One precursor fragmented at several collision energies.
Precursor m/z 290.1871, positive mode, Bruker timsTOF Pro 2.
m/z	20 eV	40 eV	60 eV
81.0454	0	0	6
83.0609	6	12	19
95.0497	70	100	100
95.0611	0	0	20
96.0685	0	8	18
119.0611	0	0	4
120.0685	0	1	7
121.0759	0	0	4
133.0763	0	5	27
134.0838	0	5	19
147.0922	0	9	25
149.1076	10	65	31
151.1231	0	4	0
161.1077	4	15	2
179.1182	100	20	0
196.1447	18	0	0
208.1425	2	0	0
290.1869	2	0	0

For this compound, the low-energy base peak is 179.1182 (C10H15N2O+) and the high-energy base peak is 95.0497 (C6H7O+).
{"adduct": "[M+H]+", "fragments": "196.1447 C10H18N3O+, 179.1182 C10H15N2O+, 161.1077 C10H13N2+, 149.1076 C9H13N2+, 147.0922 C9H11N2+, 134.0838 C8H10N2+, 133.0763 C8H9N2+, 96.0685 C5H8N2+", "formula": "C16H23N3O2", "smiles": "Cc1ccc(CNC(c2nccn2C)C2CCOCC2)o1", "name": "[(1-methyl-1H-imidazol-2-yl)(oxan-4-yl)methyl][(5-methylfuran-2-yl)methyl]amine"}
